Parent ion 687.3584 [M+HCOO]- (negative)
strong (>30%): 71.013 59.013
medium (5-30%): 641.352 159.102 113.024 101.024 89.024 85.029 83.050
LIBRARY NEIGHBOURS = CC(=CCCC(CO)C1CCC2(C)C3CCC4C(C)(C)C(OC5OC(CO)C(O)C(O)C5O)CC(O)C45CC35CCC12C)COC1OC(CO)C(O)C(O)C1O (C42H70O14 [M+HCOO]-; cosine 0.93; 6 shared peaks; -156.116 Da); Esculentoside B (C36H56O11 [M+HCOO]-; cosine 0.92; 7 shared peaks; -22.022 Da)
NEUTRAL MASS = 642.3615
FORMULA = C33H54O12
SMILES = C1=C2C(CCC3(C)C(C(C)(O)C(O)CCC(C)(C)OC4OC(CO)C(O)C(O)C4O)CCC23O)C2(C)CC(O)C(O)CC2C1=O
REPORTED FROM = Rhaponticum carthamoides, Pfaffia iresinoides
INSTRUMENT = Orbitrap ID-X
COLLISION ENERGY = stepped or merged NCE 15/20/60
